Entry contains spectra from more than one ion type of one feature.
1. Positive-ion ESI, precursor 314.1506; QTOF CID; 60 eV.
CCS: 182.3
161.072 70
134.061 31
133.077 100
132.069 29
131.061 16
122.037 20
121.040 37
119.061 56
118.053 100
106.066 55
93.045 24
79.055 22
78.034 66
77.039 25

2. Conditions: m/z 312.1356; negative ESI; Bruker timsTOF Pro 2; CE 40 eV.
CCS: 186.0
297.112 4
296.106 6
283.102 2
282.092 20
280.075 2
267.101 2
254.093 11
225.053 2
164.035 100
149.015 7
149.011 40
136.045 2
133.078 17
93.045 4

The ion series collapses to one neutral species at 313.1433 from 314.1506 as [M+H]+, 313.1429 from 312.1356 as [M-H]-.
FORMULA: C17H19N3O3
FRAGMENTS: from the [M+H]+ precursor, 161.072 C9H9N2O+, 133.077 C8H9N2+, 119.061 C7H7N2+, 118.053 C7H6N2+, 78.034 C5H4N+
SMILES: COc1cc(NC(=O)c2ccc(NC3CC3)nc2)cc(OC)c1
